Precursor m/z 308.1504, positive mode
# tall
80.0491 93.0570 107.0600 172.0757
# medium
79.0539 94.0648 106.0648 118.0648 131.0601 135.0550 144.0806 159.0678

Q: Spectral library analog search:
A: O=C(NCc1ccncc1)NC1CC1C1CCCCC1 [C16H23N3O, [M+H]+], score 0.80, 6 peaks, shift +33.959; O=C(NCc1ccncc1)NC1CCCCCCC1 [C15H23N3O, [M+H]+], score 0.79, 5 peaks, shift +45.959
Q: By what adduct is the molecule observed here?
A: [M+H]+
Q: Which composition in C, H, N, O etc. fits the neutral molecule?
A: C17H17N5O
Q: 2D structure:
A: CCc1ccc(-n2cc(C(=O)NCc3ccncc3)nn2)cc1
Q: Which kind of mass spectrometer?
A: Orbitrap ID-X
Q: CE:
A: 60% (normalized)
